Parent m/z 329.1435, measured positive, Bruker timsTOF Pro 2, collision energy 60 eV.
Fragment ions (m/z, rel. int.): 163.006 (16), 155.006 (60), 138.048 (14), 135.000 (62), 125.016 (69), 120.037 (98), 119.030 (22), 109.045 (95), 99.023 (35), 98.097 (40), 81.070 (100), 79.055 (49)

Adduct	[M+H]+
Formula	C16H22ClFN2O2
Fragments	155.006 C8H5ClF+; 135.000 C8H4Cl+; 125.016 C7H6Cl+; 120.037 C8H5F+; 109.045 C7H6F+; 98.097 C6H12N+; 81.070 C6H9+; 79.055 C6H7+
Rdbe	6
Smiles	CC(=O)NC1CCC(NC(CO)c2ccc(Cl)c(F)c2)CC1
